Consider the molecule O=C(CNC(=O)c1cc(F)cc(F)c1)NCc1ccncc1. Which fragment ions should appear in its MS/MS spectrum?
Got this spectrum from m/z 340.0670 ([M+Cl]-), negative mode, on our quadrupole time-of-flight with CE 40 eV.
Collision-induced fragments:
S, over 30% | 113.0220 [C6H3F2-]	170.0411	190.0609 [C9H8N3O2-]
M, 5 to 30% | 73.0076 [C6H-]	93.0114	93.0145 [C6H2F-]	105.0458 [C6H5N2-]	117.0463 [C7H5N2-]	147.0554 [C8H7N2O-]	156.0280 [C7H4F2NO-]	197.0215	304.0960
